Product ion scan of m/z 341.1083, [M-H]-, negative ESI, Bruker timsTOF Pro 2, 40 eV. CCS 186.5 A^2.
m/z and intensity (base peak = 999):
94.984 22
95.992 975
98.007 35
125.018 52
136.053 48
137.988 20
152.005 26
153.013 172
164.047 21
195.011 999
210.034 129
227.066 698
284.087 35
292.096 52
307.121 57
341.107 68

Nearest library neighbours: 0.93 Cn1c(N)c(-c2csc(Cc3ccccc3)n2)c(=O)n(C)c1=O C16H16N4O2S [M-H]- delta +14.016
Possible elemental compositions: C11H24Cl2N6S (-1.3 ppm), C17H18N4O2S (+1.5 ppm), C16H20ClF5 (-5.2 ppm), C16H23Cl2F3 (+7.9 ppm), C12H16F2N8S (-9.0 ppm); 79 CHNOPSFCl formulas within 10 ppm
MolecularFormula: C17H18N4O2S
Interpreted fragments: 284.087 C15H14N3OS-; 136.053 C6H6N3O-; 98.007 C4H4NS-; 95.992 C4H2NS-
How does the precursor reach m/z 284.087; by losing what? C2H3NO
Annotated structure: c1(=O)c(-c2csc(Cc3cccc(C)c3)n2)c(N)n(C)c(=O)n1C
